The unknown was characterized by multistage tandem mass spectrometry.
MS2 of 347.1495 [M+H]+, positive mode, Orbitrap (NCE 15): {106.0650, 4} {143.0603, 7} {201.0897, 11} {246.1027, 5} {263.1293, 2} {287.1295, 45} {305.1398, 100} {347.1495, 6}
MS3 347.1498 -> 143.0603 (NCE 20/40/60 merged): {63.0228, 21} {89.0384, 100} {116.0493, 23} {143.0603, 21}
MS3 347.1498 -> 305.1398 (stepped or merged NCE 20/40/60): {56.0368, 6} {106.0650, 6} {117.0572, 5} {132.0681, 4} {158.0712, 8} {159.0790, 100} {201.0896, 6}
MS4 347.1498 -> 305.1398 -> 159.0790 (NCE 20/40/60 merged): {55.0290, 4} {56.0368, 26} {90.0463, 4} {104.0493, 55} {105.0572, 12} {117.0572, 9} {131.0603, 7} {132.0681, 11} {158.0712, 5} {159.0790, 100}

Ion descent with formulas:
C20H19N4O2+ -(C11H12N2O2)-> C9H7N2+
C20H19N4O2+ -(C2H2O)-> C18H17N4O+ -(C9H8NO)-> C9H9N3+
Elemental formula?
C20H18N4O2
In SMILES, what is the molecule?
CC(=O)N1c2nc(-c3ccccc3)cn2N(C(C)=O)C1c1ccccc1
